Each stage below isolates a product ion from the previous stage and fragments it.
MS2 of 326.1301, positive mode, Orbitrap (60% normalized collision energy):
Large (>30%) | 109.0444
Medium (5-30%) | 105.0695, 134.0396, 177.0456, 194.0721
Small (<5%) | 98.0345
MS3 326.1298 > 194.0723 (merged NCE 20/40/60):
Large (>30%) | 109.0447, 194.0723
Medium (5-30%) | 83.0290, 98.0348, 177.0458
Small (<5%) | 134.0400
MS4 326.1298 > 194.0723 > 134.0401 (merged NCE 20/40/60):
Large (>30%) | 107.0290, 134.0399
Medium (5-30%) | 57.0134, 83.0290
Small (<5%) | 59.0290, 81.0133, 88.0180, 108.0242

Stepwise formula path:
C18H17FN3O2+ -(C9H8O)-> C9H9FN3O+ -(CH4N2O)-> C8H5FN+
Fragmented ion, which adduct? [M+H]+
Which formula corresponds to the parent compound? C18H16FN3O2
Proposed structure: Cc1ccc(CC(=O)Nc2nnc(Cc3ccc(F)cc3)o2)cc1
